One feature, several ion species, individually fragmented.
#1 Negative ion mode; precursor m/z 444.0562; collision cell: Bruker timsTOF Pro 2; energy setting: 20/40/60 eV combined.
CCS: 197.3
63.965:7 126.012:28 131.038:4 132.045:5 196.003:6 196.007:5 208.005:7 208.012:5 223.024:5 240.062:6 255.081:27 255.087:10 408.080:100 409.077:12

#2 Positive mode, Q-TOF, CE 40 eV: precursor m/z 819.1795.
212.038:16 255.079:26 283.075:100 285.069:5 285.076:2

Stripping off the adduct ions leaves 409.0868 from 444.0562 as [M+Cl]-, 409.0861 from 819.1795 as [2M+H]+.
What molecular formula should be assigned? C18H20ClN3O4S
Annotate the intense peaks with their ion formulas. from the [M+Cl]- precursor, 408.080 C18H19ClN3O4S-, 255.081 C11H15N2O3S-, 196.007 C8H6NO3S-, 132.045 C8H6NO-, 126.012 C6H5ClN-
Deduced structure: CN(CC(=O)Nc1ccc(Cl)cc1)C(=O)c1cccc(S(=O)(=O)N(C)C)c1
Title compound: N-(4-chlorophenyl)-2-{1-[3-(dimethylsulfamoyl)phenyl]-N-methylformamido}acetamide
